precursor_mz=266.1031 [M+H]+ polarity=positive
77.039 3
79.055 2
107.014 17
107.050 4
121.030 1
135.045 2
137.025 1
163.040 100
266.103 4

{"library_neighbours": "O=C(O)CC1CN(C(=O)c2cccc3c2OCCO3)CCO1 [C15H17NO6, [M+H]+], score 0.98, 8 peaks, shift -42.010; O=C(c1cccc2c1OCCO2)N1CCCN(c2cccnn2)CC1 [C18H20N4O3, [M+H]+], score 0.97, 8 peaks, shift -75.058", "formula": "C13H15NO5", "precursor_ion": "C13H16NO5+", "fragments": "163.040 C9H7O3+, 107.050 C7H7O+, 107.014 C6H3O2+", "smiles": "O=C(O)CCCNC(=O)c1cccc2c1OCCO2", "name": "4-[(2,3-dihydro-1,4-benzodioxin-5-yl)formamido]butanoic acid", "instrument": "Bruker timsTOF Pro 2", "collision_energy": "stepped 20/40/60 eV", "ccs": "155.5"}
